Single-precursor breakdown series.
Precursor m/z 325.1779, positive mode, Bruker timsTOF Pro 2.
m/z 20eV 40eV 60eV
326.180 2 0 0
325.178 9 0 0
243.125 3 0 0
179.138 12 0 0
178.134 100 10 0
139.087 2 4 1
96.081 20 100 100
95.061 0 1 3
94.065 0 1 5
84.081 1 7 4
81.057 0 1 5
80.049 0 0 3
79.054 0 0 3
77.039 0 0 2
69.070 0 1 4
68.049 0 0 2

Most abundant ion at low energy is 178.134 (C10H16N3+); at high energy it is 96.081 (C6H10N+).
Question: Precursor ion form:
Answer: [M+H]+
Question: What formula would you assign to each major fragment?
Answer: 178.134 C10H16N3+, 96.081 C6H10N+
Question: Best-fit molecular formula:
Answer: C17H20N6O
Question: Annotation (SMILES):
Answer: Cc1cnn(CC2CCCN2Cc2nc(-c3ccccn3)no2)c1
